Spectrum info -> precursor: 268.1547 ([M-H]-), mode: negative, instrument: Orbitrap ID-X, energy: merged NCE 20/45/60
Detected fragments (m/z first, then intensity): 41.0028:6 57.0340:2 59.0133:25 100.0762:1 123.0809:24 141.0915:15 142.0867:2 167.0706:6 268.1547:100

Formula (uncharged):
C14H23NO4
Translate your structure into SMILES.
CC1COCCN1C(=O)CC1(CC(=O)O)CCCC1
